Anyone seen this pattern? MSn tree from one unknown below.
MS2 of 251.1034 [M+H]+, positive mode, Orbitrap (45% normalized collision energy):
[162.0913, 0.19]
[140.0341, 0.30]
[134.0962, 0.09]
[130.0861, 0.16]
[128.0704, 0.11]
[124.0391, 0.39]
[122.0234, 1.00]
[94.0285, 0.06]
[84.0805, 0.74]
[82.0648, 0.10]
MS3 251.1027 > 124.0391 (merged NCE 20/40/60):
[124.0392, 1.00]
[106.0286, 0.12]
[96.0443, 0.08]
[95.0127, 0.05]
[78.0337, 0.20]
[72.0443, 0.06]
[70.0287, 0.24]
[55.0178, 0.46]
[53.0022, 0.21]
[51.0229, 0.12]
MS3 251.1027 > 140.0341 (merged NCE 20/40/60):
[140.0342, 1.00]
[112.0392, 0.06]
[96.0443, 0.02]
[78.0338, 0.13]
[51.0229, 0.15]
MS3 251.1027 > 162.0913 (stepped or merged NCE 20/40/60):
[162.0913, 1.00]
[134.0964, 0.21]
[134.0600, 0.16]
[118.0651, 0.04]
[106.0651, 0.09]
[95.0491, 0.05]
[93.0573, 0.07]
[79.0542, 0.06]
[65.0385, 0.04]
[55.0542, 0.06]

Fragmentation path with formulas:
C12H15N2O4+ -(C6H9NO2)-> C6H6NO2+
C12H15N2O4+ -(C6H9NO)-> C6H6NO3+
Q: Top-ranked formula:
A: C12H14N2O4
Q: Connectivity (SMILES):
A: O=C(O)C1CCCCN1C(=O)c1ccc(=O)[nH]c1
